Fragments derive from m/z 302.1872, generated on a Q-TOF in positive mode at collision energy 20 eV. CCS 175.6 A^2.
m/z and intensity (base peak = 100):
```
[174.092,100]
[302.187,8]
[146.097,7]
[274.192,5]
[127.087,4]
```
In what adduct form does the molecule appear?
[M+H]+
Possible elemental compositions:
C17H23N3O2 (+3.0 ppm), C14H27ClF3N (+5.0 ppm), C12H23F4N3O (+7.3 ppm), C10H20FN9O (+8.1 ppm), C12H21F2N7 (-9.1 ppm); 16 CHNOPSFCl formulas within 10 ppm
Deduce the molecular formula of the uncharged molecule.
C17H23N3O2
Fragment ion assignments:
274.192 C16H24N3O+, 174.092 C11H12NO+, 146.097 C10H12N+
Observed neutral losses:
CO (carbon monoxide) to 274.192
Sum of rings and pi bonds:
8
Annotated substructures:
amide; lactam
Report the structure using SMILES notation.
CC1C(=O)NCCCN1C(=O)c1cc(C2CC2)[nH]c1C1CC1
